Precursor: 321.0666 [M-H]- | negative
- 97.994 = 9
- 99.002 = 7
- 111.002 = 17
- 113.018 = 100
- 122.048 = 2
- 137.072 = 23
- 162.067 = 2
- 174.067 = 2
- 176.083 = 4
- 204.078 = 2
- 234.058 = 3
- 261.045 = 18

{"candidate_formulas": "C13H14N4O4S (+0.9 ppm), C21H10N2O2 (-1.1 ppm), C14H7FN8O (+3.7 ppm), C12H19ClN2O4S (-4.7 ppm), C9H16F2O10 (+8.5 ppm); 84 CHNOPSFCl formulas within 10 ppm", "formula": "C13H14N4O4S", "precursor_ion": "C13H13N4O4S-", "rdbe": "9", "smiles": "Cc1nn(C)c(=O)c(C(=O)NCc2nc(C(=O)O)cs2)c1C", "name": "2-{[(2,5,6-trimethyl-3-oxo-2,3-dihydropyridazin-4-yl)formamido]methyl}-1,3-thiazole-4-carboxylic acid", "instrument": "Bruker timsTOF Pro 2", "collision_energy": "40 eV", "ccs": "172.9"}
